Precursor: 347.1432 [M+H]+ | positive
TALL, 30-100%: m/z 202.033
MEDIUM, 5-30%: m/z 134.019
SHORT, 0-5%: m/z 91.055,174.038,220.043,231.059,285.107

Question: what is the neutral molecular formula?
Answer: C18H22N2O3S
Question: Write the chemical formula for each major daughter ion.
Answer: 220.043 C11H10NO2S+, 202.033 C11H8NOS+
Question: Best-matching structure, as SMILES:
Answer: O=C(c1csc(Cc2ccccc2)n1)N1CCC(OCCO)CC1
Question: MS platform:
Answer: Bruker timsTOF Pro 2
Question: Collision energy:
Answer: 40 eV
Question: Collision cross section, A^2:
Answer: 177.0
